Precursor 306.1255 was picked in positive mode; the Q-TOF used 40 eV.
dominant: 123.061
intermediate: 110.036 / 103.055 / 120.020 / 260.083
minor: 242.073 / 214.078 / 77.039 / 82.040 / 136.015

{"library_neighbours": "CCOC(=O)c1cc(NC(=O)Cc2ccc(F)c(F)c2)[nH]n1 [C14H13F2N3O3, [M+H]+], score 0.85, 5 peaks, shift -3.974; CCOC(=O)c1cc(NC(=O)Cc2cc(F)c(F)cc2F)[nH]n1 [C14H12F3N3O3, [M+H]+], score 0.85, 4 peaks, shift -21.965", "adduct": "[M+H]+", "candidate_formulas": "C15H16FN3O3 (+2.1 ppm), C13H21FNO4P (-3.3 ppm), C13H13F2N7 (-6.0 ppm), C9H21ClFN3O5 (+9.3 ppm); 41 CHNOPSFCl formulas within 10 ppm", "formula": "C15H16FN3O3", "neutral_losses": "C2H6O (ethanol) to 260.083", "smiles": "CCOC(=O)c1cc(NC(=O)C(C)c2cccc(F)c2)[nH]n1"}
